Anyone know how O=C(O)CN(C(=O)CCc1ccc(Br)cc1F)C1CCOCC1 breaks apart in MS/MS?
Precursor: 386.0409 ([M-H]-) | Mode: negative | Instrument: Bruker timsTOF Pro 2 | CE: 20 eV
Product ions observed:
[158.082,100%],[226.951,17%],[322.041,8%],[342.048,3%],[386.040,91%]
